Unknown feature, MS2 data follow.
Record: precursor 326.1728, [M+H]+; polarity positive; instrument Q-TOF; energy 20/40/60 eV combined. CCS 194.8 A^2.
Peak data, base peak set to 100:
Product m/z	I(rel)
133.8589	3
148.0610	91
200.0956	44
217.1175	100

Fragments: 217.1175 C10H13N6+, 148.0610 C6H6N5+
Formula: C16H19N7O
Name: 1-methyl-6-{3-[(2-methylpyridin-3-yl)oxy]pyrrolidin-1-yl}-1H-pyrazolo[3,4-d]pyrimidin-4-amine
Smiles: Cc1ncccc1OC1CCN(c2nc(N)c3cnn(C)c3n2)C1
